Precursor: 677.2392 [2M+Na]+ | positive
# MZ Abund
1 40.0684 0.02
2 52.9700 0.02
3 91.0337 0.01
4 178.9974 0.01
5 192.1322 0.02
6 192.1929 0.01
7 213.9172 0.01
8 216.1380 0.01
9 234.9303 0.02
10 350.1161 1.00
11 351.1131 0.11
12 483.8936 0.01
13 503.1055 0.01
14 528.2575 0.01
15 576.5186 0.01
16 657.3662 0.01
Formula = C14H21N3O4S
Smiles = COc1ccc(NC(=O)CC2CS(=O)(=O)CCN2C)c(C)n1
Instrument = Bruker timsTOF Pro 2
Collision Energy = 40 eV
Ccs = 293.2
